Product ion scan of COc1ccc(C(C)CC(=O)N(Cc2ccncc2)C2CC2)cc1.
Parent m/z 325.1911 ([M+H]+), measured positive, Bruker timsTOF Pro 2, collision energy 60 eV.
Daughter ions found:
strong (>30%): 93.057 105.070 106.065 135.081
medium (5-30%): 77.039 79.054 80.050 92.050 103.054 119.061 120.057 133.076
Collision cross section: 173.8
